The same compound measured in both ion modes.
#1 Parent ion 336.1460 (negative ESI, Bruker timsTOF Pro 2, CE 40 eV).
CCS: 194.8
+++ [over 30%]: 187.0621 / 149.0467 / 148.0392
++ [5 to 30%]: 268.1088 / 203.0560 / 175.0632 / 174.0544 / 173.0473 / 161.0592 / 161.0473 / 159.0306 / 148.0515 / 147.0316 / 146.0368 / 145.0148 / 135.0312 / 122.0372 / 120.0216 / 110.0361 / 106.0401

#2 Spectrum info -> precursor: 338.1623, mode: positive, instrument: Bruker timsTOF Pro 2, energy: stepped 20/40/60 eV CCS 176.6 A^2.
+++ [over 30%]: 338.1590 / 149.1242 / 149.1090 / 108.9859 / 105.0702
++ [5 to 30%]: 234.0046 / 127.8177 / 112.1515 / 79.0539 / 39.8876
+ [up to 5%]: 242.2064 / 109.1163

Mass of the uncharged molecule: 337.1533 from 336.1460 as [M-H]-, 337.1550 from 338.1623 as [M+H]+.
{"formula": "C18H19N5O2", "fragments": "from the [M+H]+ precursor, 149.1090 C9H13N2+, 105.0702 C8H9+, 79.0539 C6H7+", "smiles": "Cc1ccc(CN2CCC(Nc3ncnc4onc(C)c34)C2=O)cc1"}
